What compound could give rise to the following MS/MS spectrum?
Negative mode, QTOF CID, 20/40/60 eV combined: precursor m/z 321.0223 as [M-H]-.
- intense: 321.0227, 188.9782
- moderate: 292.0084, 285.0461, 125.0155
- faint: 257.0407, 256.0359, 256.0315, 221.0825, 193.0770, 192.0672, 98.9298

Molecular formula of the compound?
C13H11ClN4O2S
Suggested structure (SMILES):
Cc1ccc(S(=O)(=O)Nc2ccc3[nH]nnc3c2)c(Cl)c1
